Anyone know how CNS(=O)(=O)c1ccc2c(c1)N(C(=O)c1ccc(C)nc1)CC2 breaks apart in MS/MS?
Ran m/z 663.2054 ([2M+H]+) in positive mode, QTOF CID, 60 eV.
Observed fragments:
# Ion m/z	RA	annotation
65.0389	4
120.0448	13	C7H6NO+
122.0625	7
210.0890	2
220.0981	6
237.1036	100	C15H13N2O+
CCS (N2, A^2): 238.7
